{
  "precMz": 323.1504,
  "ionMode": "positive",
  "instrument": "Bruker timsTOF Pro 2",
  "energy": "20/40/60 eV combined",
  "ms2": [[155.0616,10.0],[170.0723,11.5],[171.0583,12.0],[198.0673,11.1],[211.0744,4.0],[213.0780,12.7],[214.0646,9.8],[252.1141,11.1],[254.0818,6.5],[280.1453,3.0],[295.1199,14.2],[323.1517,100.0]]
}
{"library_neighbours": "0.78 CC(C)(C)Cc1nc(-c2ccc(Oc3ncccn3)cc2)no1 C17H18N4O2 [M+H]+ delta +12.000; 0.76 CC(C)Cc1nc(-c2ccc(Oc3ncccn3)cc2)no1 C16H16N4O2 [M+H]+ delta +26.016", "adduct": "[M+H]+", "candidate_formulas": "C18H18N4O2 (+0.5 ppm), C14H26O6S (-5.9 ppm), C10H23ClN8S (-7.4 ppm); 37 CHNOPSFCl formulas within 10 ppm", "formula": "C18H18N4O2", "name": "2-{4-[5-(2-cyclobutylethyl)-1,2,4-oxadiazol-3-yl]phenoxy}pyrimidine", "smiles": "c1cnc(Oc2ccc(-c3noc(CCC4CCC4)n3)cc2)nc1"}
